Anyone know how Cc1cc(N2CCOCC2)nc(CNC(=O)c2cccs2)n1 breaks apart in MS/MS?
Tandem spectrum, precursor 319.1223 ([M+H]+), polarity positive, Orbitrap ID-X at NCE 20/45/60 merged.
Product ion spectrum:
# TALL (30-100%)
110.990 319.122
# MEDIUM (5-30%)
86.060 107.060 192.113 301.112
# SHORT (0-5%)
66.034 110.060
